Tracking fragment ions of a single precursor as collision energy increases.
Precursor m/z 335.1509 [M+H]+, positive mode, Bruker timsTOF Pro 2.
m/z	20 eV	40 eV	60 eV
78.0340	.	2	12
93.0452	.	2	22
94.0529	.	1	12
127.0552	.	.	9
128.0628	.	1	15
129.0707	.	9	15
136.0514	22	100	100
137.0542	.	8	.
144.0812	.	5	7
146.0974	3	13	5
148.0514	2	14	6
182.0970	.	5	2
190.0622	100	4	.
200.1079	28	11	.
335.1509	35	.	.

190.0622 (C9H8N3O2+) dominates at low energy and 136.0514 (C6H6N3O+) at high energy.
{"fragments": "200.1079 C13H14NO+, 190.0622 C9H8N3O2+, 148.0514 C7H6N3O+, 146.0974 C10H12N+, 136.0514 C6H6N3O+, 129.0707 C10H9+, 128.0628 C10H8+, 78.0340 C5H4N+", "formula": "C19H18N4O2", "smiles": "O=C(CCn1nc2ccccn2c1=O)N1CC=C(c2ccccc2)C1"}
